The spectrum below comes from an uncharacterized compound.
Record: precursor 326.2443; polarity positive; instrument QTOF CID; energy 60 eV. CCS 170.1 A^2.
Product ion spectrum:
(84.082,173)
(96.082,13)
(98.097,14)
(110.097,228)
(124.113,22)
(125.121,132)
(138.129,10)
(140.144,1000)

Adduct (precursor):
[M+H]+
Give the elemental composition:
C17H31N3O3
Translate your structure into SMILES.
COC(=O)N1CCCN(C(=O)C(C(C)C)N2CCCCC2)CC1
